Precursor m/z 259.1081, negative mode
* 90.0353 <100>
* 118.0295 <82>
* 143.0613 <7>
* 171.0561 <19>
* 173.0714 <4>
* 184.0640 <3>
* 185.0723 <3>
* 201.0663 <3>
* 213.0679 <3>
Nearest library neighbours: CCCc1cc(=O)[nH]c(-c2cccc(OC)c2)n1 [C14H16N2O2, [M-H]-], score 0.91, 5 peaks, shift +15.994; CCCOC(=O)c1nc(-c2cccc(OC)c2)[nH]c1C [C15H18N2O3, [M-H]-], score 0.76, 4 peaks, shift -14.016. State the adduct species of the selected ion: [M-H]-. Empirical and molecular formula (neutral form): C14H16N2O3. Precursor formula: C14H15N2O3-. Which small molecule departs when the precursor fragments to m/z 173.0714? C4H6O2. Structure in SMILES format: c1(CCOC)cc(=O)[nH]c(-c2cccc(OC)c2)n1. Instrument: Bruker timsTOF Pro 2. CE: 60 eV. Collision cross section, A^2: 166.8.
